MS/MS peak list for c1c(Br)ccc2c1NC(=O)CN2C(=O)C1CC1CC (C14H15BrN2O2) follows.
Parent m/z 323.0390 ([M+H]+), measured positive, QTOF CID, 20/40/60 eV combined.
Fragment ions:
large	323.0400 [C14H16BrN2O2+], 295.0449 [C13H16BrN2O+], 224.9668 [C8H6BrN2O+], 97.0652 [C6H9O+]
medium	277.0343 [C13H14BrN2+], 252.9615 [C9H6BrN2O2+], 244.1224 [C14H16N2O2+], 215.0825 [C12H11N2O2+], 201.0664 [C11H9N2O2+], 198.9873 [C7H8BrN2+], 196.9717 [C7H6BrN2+], 187.0875 [C11H11N2O+], 148.0641 [C8H8N2O+], 118.0533 [C7H6N2+]
small	206.9561 [C8H4BrN2+], 202.0754 [C11H10N2O2+]
